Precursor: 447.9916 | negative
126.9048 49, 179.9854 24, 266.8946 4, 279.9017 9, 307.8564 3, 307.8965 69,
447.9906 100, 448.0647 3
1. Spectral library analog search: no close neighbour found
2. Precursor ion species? [M-H]-
3. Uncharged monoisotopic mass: 449.0003
4. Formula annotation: C15H17ClIN3O3
5. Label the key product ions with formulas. 307.8965 C8H4ClINO2-; 179.9854 C8H3ClNO2-; 126.9048 I-
6. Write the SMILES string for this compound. C1CN(C(=O)C=C)CCN1C(=O)CNc1cc(I)c(Cl)cc1O
7. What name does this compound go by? K-Ras(G12C) inhibitor 12
8. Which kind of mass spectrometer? Orbitrap ID-X
9. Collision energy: NCE 20%
